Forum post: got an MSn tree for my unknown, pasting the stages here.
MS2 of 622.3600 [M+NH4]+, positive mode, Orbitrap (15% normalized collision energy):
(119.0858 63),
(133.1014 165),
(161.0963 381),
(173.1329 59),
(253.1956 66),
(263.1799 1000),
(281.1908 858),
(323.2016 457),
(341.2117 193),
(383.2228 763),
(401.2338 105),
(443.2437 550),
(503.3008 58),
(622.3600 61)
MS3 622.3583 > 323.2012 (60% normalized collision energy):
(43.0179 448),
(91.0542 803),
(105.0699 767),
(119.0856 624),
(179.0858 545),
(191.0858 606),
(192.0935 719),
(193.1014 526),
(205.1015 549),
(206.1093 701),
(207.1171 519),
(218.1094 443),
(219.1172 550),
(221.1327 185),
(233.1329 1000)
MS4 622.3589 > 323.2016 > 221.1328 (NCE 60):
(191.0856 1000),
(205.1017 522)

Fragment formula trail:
C33H52NO10+ -(C11H25NO8)-> C22H27O2+
Q: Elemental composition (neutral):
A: C33H48O10
Q: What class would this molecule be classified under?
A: Prenol lipids / Diterpenoids
Q: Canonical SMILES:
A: C1(=C)C(OC(C)=O)CCC2(C)C(OC(C)=O)C(OC(C)=O)C3=C(C)CC(OC(=O)C(C)CC)C(C(OC(C)=O)C12)C3(C)C
